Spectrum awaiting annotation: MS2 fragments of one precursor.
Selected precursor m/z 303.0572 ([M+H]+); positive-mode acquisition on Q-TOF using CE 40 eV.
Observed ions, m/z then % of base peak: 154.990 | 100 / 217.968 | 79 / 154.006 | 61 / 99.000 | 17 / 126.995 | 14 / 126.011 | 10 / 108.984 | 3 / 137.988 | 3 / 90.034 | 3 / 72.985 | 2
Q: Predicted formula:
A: C12H15ClN2O3S
Q: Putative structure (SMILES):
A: C=C(C)CN(C)C(=O)c1ccc(S(N)(=O)=O)cc1Cl
Q: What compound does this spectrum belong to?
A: 2-chloro-N-methyl-N-(2-methylprop-2-en-1-yl)-4-sulfamoylbenzamide
